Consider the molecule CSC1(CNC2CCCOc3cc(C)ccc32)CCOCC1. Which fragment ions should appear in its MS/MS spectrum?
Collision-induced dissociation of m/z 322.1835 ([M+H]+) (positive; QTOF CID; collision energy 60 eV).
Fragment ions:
strong (>30%): 105.0710 [C8H9+] 121.0657 [C8H9O+] 146.0736 [C10H10O+]
medium (5-30%): 77.0396 [C6H5+] 79.0554 [C6H7+] 91.0555 [C7H7+] 93.0708 [C7H9+] 103.0553 [C8H7+] 117.0706 [C9H9+] 128.0630 [C10H8+] 131.0500 [C9H7O+] 133.0653 [C9H9O+] 133.1020 [C10H13+] 145.0660 [C10H9O+] 161.0970 [C11H13O+]
weak (<5%): 115.0553 [C9H7+] 127.0551 [C10H7+]
Ion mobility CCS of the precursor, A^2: 178.8
